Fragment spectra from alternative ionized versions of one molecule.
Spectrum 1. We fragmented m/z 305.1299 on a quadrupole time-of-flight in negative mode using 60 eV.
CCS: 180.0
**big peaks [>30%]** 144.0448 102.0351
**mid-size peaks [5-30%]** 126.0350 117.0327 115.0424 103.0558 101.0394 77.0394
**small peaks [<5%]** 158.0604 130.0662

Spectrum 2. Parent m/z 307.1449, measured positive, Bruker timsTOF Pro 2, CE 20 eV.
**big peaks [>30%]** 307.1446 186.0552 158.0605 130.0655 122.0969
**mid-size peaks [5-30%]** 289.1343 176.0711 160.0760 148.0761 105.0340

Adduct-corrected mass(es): 306.1372 from 305.1299 as [M-H]-; 306.1376 from 307.1449 as [M+H]+.
FORMULA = C19H18N2O2
FRAGMENTS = from the [M-H]- precursor, 144.0448 C9H6NO-, 126.0350 C9H4N-, 103.0558 C8H7-, 102.0351 C7H4N-, 101.0394 C8H5-
SMILES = CCc1ccccc1NC(=O)Cc1cc(-c2ccccc2)on1
NAME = N-(2-ethylphenyl)-2-(5-phenyl-1,2-oxazol-3-yl)acetamide
